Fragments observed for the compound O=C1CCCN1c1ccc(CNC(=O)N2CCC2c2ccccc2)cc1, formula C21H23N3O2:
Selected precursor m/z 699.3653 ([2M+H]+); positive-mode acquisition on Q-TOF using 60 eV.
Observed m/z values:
**S (30-100%)** 117.0715 [C9H9+]; 162.0911 [C10H12NO+]; 174.0924 [C11H12NO+]; 217.0968 [C12H13N2O2+]; 217.1007
**M (5-30%)** 91.0542 [C7H7+]; 131.0870 [C10H11+]
**W (0-5%)** 232.1076 [C12H14N3O2+]
Collision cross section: 262.5
